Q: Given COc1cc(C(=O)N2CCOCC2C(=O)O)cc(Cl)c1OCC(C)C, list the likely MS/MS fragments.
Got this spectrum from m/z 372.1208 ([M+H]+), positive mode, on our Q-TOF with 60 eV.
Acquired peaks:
MAJOR (>30%)	129.011 [C6H6ClO+]; 141.982; 157.006 [C7H6ClO2+]; 185.001 [C8H6ClO3+]
MODERATE (5-30%)	79.018 [C5H3O+]; 85.992; 93.034; 94.042; 99.000; 111.000 [C6H4Cl+]; 113.987; 169.978
CCS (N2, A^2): 190.6
